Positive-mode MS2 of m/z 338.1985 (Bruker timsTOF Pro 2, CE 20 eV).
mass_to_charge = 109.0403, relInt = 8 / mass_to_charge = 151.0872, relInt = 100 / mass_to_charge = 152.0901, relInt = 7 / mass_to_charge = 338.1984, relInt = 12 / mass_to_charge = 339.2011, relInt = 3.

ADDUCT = [M+H]+
FORMULA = C19H23N5O
SMILES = Cc1c(C(=O)NCCc2cnn(-c3ccccc3)c2)cnn1C(C)C
